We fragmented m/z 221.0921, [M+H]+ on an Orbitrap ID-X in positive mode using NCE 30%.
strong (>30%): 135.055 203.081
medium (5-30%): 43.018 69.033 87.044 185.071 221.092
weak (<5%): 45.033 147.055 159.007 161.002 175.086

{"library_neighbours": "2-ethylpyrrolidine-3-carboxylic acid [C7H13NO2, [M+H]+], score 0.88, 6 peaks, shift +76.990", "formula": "C11H12N2O3", "fragments": "203.081 C11H11N2O2+, 135.055 C7H7N2O+, 87.044 C4H7O2+", "smiles": "c1ccc2nc(NCCCC(=O)O)oc2c1"}
